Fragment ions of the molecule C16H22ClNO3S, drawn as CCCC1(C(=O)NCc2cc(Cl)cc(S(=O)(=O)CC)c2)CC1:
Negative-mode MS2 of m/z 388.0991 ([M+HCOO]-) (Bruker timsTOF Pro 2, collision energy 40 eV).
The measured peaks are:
above 30% of base peak at m/z 202.9937; 306.1171; 342.0946.
5-30% at m/z 93.0021; 196.0438; 229.1117; 277.0786; 314.0620.
below 5% at m/z 125.9877; 213.1151; 214.9939; 249.0905; 250.0956; 278.1310; 313.0530.
CCS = 187.3
